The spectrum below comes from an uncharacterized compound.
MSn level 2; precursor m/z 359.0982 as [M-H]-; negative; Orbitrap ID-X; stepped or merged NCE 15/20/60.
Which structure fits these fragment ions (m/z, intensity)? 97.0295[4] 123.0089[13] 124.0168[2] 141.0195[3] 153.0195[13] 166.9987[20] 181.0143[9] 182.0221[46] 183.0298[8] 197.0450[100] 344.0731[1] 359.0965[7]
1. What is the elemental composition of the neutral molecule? C15H20O10
2. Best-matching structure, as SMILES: COc1cc(C(=O)OC2OC(CO)C(O)C(O)C2O)cc(O)c1OC
3. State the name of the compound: [3,4,5-trihydroxy-6-(hydroxymethyl)oxan-2-yl] 3-hydroxy-4,5-dimethoxybenzoate
